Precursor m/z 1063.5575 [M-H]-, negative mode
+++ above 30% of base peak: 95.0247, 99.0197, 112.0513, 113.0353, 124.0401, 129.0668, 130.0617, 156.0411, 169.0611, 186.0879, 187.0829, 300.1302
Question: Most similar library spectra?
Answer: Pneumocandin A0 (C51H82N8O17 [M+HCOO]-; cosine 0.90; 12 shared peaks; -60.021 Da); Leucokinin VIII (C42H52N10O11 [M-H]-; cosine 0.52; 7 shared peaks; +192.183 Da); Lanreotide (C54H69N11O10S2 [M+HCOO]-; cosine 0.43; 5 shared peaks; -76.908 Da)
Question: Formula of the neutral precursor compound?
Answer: C50H80N8O17
Question: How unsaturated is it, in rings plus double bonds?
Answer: 15
Question: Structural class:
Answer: Amino acids, peptides, and analogues
Question: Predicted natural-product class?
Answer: Amino acids and Peptides > Oligopeptides > Cyclic peptides
Question: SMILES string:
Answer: C1(C(O)CC(N)=O)NC(=O)C(C(O)C(O)c2ccc(O)cc2)NC(=O)C2CC(O)CN2C(=O)C(C(C)O)NC(=O)C(NC(=O)CCCCCCCCC(C)CC(C)CC)CC(O)C(O)NC(=O)C2C(O)CCN2C1=O
Question: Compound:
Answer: Pneumocandin B0
Question: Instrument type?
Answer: Orbitrap ID-X
Question: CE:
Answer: NCE 60%
